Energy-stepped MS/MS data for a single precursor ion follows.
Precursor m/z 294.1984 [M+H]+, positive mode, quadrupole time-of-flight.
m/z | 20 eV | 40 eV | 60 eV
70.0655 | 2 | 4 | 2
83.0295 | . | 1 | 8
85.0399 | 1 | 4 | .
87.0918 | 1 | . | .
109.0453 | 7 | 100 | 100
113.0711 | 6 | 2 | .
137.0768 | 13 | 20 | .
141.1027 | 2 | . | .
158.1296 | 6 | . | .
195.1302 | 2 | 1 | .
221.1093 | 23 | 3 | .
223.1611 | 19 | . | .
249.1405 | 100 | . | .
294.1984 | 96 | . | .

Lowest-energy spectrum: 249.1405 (C14H18FN2O+) on top. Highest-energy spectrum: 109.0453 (C7H6F+) on top.
Main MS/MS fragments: 249.1405 C14H18FN2O+; 223.1611 C13H20FN2+; 221.1093 C12H14FN2O+; 137.0768 C9H10F+; 109.0453 C7H6F+
Molecular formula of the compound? C16H24FN3O
Structural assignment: CCNC(=O)N1CCC(NCC(C)c2ccc(F)cc2)C1
